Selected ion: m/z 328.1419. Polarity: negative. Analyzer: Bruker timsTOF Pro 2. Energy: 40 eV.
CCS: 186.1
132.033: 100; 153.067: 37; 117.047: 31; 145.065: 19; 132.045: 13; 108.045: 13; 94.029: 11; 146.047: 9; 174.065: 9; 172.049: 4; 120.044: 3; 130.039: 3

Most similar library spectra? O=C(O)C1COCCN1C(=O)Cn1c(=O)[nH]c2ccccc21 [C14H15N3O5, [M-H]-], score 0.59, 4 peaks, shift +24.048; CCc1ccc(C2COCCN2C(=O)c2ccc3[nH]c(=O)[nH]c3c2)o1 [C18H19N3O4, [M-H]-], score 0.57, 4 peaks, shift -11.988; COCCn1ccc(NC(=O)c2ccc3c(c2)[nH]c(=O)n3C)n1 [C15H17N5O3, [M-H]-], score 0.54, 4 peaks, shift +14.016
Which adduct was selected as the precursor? [M-H]-
Computed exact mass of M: 329.1488
What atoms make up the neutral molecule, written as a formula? C16H19N5O3
Which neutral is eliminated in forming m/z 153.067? C9H9N3O
What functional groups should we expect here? amide, lactam, pyridine, pyrazole
Which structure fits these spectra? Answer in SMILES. O=C1NCCCCC1NC(=O)c1ccc(=O)n(-c2cnn(C)c2)c1
